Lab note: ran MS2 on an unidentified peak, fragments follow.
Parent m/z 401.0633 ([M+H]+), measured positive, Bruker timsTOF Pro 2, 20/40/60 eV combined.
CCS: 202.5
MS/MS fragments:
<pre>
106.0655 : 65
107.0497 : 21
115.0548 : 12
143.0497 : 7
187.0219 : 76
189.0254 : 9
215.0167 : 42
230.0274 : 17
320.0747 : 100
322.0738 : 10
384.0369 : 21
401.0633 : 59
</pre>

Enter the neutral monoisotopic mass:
400.0551
Proposed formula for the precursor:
C19H17N2O4S2+
What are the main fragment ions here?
320.0747 C19H14NO2S+, 215.0167 C12H7O2S+, 187.0219 C11H7OS+, 107.0497 C7H7O+, 106.0655 C7H8N+
Looking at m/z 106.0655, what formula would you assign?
C7H8N+
Loss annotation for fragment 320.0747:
H3NO2S
Which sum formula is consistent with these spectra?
C19H16N2O4S2
Q: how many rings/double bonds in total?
13
Identify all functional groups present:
amide; sulfonamide; benzene ring; thiophene
So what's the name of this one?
N-[(4-sulfamoylphenyl)methyl]-4H-thieno[3,2-c]chromene-2-carboxamide
Annotation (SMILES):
c1cccc2c1-c1sc(C(=O)NCc3ccc(S(N)(=O)=O)cc3)cc1CO2
